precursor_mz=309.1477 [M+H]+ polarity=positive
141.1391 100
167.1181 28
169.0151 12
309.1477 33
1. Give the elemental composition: C15H21ClN4O
2. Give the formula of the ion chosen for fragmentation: C15H22ClN4O+
3. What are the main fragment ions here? 167.1181 C9H15N2O+, 141.1391 C8H17N2+
4. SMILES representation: CN1C2CCC1CN(C(=O)NCc1ccc(Cl)cn1)CC2
5. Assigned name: N-[(5-chloropyridin-2-yl)methyl]-9-methyl-3,9-diazabicyclo[4.2.1]nonane-3-carboxamide
6. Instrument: Bruker timsTOF Pro 2
7. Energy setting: 20 eV
8. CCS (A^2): 171.7
